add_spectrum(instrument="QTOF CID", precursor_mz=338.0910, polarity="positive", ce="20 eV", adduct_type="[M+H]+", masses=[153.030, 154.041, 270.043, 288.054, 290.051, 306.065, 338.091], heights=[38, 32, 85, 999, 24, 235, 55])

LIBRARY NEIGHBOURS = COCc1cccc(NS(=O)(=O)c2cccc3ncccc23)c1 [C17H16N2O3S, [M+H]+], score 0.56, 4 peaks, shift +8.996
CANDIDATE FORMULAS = C11H17F2N5OS2 (-1.6 ppm), C14H16FN5S2 (+1.8 ppm), C15H16ClN3O4 (+2.3 ppm); 85 CHNOPSFCl formulas within 10 ppm
FORMULA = C15H16ClN3O4
SMILES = COC(CNC(=O)c1n[nH]c(C)c1C(=O)O)c1cccc(Cl)c1
